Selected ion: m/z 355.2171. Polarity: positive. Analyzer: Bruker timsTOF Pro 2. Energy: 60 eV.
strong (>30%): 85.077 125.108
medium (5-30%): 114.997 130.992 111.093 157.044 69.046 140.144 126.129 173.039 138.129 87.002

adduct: [M+H]+
formula: C17H30N4O2S
smiles: CC1CCC(N2CCN(S(=O)(=O)c3cn(C(C)C)cn3)CC2)CC1
